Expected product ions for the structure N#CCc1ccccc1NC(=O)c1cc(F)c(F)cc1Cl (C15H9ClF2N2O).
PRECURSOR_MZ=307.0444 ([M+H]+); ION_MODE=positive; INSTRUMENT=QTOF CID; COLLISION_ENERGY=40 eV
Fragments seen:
174.9761|100 = C7H2ClF2O+
146.9813|26 = C6H2ClF2+
134.0603|5 = C8H8NO+
229.0700|4 = C14H9F2N+
Collision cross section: 162.0
